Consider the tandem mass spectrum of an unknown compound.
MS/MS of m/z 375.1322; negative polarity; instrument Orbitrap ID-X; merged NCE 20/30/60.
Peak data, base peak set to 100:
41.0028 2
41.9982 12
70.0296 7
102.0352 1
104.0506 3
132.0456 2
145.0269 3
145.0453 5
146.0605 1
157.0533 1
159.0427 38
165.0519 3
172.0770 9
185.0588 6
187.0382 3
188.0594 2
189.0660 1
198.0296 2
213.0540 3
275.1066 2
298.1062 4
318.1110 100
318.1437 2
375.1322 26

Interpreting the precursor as [M-H]- gives M = 375.1322 + 1.0073, i.e. 376.1395 Da.
Elemental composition C20H19F3N2O2 (-1.0 ppm, RDBE 11), picked from 55 formulas within 5 ppm.
Peak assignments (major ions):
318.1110 C18H15F3NO-, loss of C2H3NO
185.0588 C10H8F3-, loss of C10H10N2O2
172.0770 C11H10NO-, loss of C9H8F3NO
159.0427 C8H6F3-, loss of C12H12N2O2
145.0453 C10H6F-, loss of C10H12F2N2O2
70.0296 C3H4NO-, loss of C17H14F3NO
41.9982 CNO-, loss of C19H18F3NO; cyanate
Structural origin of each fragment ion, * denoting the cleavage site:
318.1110 *C(NC(=O)C1CC1c1ccc(C(F)(F)F)cc1)c1ccccc1
185.0588 *C1CC1c1ccc(C(F)(F)F)cc1
172.0770 *C(NC(=O)C1CC1*)c1ccccc1
159.0427 *C(*)c1ccc(C(F)(F)F)cc1
So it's CNC(=O)C(NC(=O)C1CC1c1ccc(C(F)(F)F)cc1)c1ccccc1, which fits C20H19F3N2O2.
